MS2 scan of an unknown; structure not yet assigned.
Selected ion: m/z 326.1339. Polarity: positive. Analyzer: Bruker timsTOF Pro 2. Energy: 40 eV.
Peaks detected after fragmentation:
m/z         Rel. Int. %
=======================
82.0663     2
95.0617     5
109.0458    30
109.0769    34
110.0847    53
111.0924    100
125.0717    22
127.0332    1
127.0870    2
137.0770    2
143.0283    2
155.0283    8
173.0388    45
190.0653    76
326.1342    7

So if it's [M+H]+, the molecule itself is 326.1339 - 1.0073 = 325.1266 Da.
My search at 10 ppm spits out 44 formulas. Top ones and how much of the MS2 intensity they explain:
C13H14F3N7 +1.1 ppm, 100%
C15H20FN3O2S +1.8 ppm, 100%
C10H15F4N7O -2.5 ppm, 100%
C12H18F3N3O4 +5.2 ppm, 100%
Tie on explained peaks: C15H20FN3O2S vs C13H14F3N7. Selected C15H20FN3O2S at +1.8 ppm, RDBE 7.
What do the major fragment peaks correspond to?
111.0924 C6H11N2+, loss of C9H10FNO2S
110.0847 C6H10N2+, loss of C9H11FNO2S
109.0458 C7H6F+, loss of C8H15N3O2S; fluorobenzyl
Fragment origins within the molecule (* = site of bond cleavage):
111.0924 *c1c(C)nn(C)c1C
110.0847 *c1c(C)nn(C)c1C
109.0458 *Cc1ccccc1F
The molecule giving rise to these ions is n1(C)nc(C)c(S(=O)(=O)NC(C)Cc2ccccc2F)c1C (C15H20FN3O2S).
